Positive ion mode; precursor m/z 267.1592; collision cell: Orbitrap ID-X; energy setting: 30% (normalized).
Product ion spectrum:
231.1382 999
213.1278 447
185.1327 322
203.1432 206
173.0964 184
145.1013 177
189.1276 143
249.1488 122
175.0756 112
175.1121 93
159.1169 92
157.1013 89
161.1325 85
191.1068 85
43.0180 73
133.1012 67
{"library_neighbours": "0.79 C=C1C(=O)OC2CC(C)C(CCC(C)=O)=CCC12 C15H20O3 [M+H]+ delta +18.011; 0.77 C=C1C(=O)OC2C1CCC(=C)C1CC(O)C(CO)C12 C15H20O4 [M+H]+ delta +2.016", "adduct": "[M+H]+", "neutral_mass": "266.1518", "formula": "C15H22O4", "neutral_losses": "H2O (water) to 249.1488; H4O2 (two waters) to 231.1382", "np_class": "Terpenoids / Sesquiterpenoids / Guaiane sesquiterpenoids", "smiles": "CC1=C2CC3C(CCC3(C)O)C(C)(O)CC2OC1=O", "name": "Zedoalactone c"}
